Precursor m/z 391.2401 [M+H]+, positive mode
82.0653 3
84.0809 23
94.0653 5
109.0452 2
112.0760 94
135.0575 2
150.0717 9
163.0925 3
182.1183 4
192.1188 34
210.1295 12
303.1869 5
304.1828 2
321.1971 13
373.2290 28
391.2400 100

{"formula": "C22H31FN2O3", "fragments": "373.2290 C22H30FN2O2+; 321.1971 C18H26FN2O2+; 303.1869 C18H24FN2O+; 210.1295 C12H17FNO+; 192.1188 C12H15FN+; 150.0717 C9H9FN+; 112.0760 C6H10NO+; 84.0809 C5H10N+", "smiles": "CC(C)C(=O)N1CCC(C(=O)N2CCC(O)(Cc3cccc(F)c3)CC2)CC1", "instrument": "Bruker timsTOF Pro 2", "collision_energy": "20/40/60 eV combined", "ccs": "196.8"}
